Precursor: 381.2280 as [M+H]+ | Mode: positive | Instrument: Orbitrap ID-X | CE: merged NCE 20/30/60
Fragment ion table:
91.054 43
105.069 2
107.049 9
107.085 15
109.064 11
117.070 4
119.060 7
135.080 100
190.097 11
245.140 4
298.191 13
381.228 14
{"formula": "C22H28N4O2", "groups": "amide, secondary amine, benzene ring, pyridine, pyrrolidine", "smiles": "C1CC1NC(=O)c1ccc(N2CCC(NCc3ccccc3OCC)C2)nc1", "name": "N-CYCLOPROPYL-6-(3-{[(2-ETHOXYPHENYL)METHYL]AMINO}PYRROLIDIN-1-YL)PYRIDINE-3-CARBOXAMIDE"}
